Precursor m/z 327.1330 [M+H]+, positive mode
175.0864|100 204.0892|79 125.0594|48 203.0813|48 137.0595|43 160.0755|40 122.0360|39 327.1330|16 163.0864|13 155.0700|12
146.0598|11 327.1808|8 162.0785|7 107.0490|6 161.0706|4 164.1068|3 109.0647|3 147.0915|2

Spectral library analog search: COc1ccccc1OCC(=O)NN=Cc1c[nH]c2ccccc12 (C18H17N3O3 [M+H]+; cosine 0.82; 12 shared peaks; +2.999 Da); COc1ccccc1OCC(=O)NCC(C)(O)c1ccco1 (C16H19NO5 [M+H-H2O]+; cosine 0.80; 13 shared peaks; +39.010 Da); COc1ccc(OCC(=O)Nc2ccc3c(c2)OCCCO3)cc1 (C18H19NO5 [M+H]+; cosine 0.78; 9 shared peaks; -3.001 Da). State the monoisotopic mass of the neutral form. 326.1267. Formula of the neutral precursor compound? C18H18N2O4. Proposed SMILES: COc1ccccc1OCC(=O)Nc1ccc2c(c1)CC(=O)N2C. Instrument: Orbitrap ID-X. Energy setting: 30% (normalized).
